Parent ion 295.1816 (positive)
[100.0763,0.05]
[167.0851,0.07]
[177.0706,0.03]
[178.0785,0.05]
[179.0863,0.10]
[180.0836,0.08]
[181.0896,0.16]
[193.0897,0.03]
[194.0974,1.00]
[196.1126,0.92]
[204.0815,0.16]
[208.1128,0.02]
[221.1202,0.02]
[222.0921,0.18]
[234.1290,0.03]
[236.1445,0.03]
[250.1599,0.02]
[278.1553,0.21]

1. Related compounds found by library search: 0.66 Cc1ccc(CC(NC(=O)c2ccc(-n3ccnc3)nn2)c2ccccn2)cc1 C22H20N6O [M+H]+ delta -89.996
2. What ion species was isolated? [M+H]+
3. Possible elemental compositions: C9H23FN8S (-2.4 ppm), C19H22N2O (+3.8 ppm), C9H20F2N8O (+5.1 ppm), C16H26N2OS (-7.7 ppm); 14 CHNOPSFCl formulas within 10 ppm
4. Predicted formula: C19H22N2O
5. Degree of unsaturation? 10
6. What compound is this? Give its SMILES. NCCCCC(=O)N1CCc2cc(-c3ccccc3)ccc21
7. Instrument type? Bruker timsTOF Pro 2
8. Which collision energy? 40 eV
9. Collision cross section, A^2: 183.0
